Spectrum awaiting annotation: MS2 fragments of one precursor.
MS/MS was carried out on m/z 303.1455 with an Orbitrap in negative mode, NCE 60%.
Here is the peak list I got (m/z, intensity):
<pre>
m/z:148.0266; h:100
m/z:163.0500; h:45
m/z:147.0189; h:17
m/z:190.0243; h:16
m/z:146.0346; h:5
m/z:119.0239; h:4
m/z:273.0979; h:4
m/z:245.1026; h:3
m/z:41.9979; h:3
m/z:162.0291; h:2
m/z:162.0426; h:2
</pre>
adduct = [M-H]-
formula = C15H20N4O3
smiles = COc1ccc(OC)c(Nc2nc(=O)c(C(C)(C)C)n[nH]2)c1
